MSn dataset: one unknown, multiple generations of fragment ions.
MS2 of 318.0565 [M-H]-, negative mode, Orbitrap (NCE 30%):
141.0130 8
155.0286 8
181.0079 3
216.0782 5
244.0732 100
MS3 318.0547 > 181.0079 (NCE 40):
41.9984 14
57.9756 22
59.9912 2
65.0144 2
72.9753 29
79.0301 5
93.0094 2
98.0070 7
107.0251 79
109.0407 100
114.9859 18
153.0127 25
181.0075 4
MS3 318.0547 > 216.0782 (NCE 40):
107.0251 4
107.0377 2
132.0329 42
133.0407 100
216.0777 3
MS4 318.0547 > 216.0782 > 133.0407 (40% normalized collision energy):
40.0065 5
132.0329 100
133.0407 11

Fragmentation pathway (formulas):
C14H12N3O4S- -(C7H7NO2)-> C7H5N2O2S-
FORMULA: C14H13N3O4S
SMILES: Cc1cc(=O)nc(SCC(=O)Nc2ccc3c(c2)OCO3)[nH]1
